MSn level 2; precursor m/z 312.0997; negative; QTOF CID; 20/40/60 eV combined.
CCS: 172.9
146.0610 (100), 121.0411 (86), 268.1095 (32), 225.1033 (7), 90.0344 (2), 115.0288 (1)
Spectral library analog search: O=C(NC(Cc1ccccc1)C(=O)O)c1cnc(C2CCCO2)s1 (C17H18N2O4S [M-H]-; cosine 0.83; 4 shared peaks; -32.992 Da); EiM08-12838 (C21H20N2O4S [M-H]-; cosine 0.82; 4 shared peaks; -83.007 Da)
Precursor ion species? [M-H]-
Formulas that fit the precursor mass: C16H15N3O4 (+2.3 ppm), C7H14F3N9S (+7.9 ppm), C9H20N3O7P (+9.9 ppm); 45 CHNOPSFCl formulas within 10 ppm
Which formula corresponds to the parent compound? C16H15N3O4
Enter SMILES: NC(=O)C(Cc1ccccc1)NC(=O)c1cccc(C(=O)O)n1
